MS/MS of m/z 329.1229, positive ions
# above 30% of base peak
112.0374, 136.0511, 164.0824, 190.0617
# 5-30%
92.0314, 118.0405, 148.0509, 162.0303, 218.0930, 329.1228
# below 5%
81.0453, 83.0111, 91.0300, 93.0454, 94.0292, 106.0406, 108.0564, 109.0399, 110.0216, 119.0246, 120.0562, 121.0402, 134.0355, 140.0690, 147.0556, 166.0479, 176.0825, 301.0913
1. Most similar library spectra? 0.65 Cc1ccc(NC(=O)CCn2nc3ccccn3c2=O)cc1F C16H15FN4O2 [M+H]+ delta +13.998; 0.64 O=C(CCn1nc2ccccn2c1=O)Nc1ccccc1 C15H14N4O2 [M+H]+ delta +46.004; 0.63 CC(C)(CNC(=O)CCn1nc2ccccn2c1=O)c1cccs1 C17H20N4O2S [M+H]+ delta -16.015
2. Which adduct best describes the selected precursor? [M+H]+
3. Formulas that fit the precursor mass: C17H17FN4S (-0.5 ppm), C14H15F3N4O2 (+2.8 ppm), C8H17F5N4O4 (-4.2 ppm), C11H22ClFN4O2S (+6.2 ppm); 59 CHNOPSFCl formulas within 10 ppm
4. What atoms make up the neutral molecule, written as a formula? C14H15F3N4O2
5. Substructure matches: tertiary amine; pyridine; trifluoromethyl
6. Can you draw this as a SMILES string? c1(-c2cccnc2OCC)noc(C2CN(CC(F)(F)F)C2)n1
7. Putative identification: 2-ethoxy-3-{5-[1-(2,2,2-trifluoroethyl)azetidin-3-yl]-1,2,4-oxadiazol-3-yl}pyridine
8. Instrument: Bruker timsTOF Pro 2
9. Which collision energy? 20/40/60 eV combined
10. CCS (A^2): 175.1
